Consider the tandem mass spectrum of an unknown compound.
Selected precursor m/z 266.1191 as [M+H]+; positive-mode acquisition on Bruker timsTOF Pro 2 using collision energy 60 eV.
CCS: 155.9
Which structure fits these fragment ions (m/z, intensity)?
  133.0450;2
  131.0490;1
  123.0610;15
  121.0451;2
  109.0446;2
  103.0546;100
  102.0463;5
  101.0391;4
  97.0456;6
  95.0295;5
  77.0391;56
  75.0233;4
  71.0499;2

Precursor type [M+H]+; M(neutral) = 266.1191 - 1.0073 = 265.1118 Da.
Formula: C14H16FNO3, +1.5 ppm, RDBE 7 (one of 17 candidates at 10 ppm).
Main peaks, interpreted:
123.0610 C8H8F+, loss of C6H9NO3
103.0546 C8H7+, loss of C6H10FNO3
97.0456 C6H6F+, loss of C8H11NO3
95.0295 C6H4F+, loss of C8H13NO3
77.0391 C6H5+, loss of C8H12FNO3; phenyl
Putative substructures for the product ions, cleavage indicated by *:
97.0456 *c1cccc(F)c1*
95.0295 *c1cccc(F)c1*
Annotation: O=C(NC1CCOc2c(F)cccc21)C1CCCO1, C14H16FNO3
